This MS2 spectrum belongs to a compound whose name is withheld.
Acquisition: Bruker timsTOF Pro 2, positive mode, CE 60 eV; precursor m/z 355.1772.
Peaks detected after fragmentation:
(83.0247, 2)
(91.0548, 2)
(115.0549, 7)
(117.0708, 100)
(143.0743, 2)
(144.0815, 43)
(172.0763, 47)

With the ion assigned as [M+H]+, the free molecule has mass 355.1772 - 1.0073 = 354.1699.
51 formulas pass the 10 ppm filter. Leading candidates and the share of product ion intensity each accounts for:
C12H22N10OS +0.1 ppm, 100%
C16H23FN4O4 -1.2 ppm, 100%
C19H22N4O3 +2.1 ppm, 100%
C17H27N2O4P -2.6 ppm, 100%
C17H19FN8 -4.9 ppm, 100%
NOTE: C19H22N4O3 and C17H19FN8 tie on coverage -> reporting C19H22N4O3 (+2.1 ppm, RDBE 11)
How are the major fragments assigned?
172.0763 C11H10NO+, loss of C8H13N3O2
144.0815 C10H10N+, loss of C9H13N3O3
115.0549 C9H7+, loss of C10H16N4O3
The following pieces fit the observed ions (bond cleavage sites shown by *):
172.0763 *C(=O)c1cc2c(C)c(C)ccc2[nH]1
144.0815 *c1cc2c(C)c(C)ccc2[nH]1
The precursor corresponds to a C19H22N4O3 species with structure COC1CC(c2nnc(C)o2)N(C(=O)c2cc3c(C)c(C)ccc3[nH]2)C1.
